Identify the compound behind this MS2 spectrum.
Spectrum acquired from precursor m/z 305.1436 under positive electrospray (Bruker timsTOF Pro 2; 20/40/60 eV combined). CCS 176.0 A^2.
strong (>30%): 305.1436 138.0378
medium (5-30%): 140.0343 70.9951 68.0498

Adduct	[M+H]+
Neutral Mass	304.1358
Formula	C15H20N4OS
Groups	aniline nitrogen; thiazole
Name	5-(cyclopentylmethyl)-N-[(2-cyclopropyl-1,3-thiazol-4-yl)methyl]-1,3,4-oxadiazol-2-amine
Smiles	c1sc(C2CC2)nc1CNc1nnc(CC2CCCC2)o1
